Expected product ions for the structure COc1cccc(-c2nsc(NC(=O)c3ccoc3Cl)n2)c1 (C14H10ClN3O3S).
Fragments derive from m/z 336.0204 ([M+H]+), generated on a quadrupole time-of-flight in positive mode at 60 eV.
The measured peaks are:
128.974 100
86.964 32
72.985 16
100.980 7
132.952 3
134.061 2
